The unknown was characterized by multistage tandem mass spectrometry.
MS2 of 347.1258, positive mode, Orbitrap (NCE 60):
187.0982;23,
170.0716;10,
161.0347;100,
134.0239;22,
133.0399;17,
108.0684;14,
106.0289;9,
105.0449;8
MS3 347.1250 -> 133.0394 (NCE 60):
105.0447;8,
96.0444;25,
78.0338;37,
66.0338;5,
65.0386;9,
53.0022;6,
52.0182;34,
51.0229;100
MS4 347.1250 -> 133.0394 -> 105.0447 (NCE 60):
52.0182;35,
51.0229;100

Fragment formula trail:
C18H15N6O2+ -(C11H10N4O)-> C7H5N2O+ -(CO)-> C6H5N2+
Ion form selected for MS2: [M+H]+. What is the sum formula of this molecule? C18H14N6O2. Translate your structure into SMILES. O=C(Nc1ccc(Nc2ncccn2)cc1)c1cn[nH]c1-c1ccco1. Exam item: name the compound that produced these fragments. 5-(furan-2-yl)-N-{4-[(pyrimidin-2-yl)amino]phenyl}-1H-pyrazole-4-carboxamide.
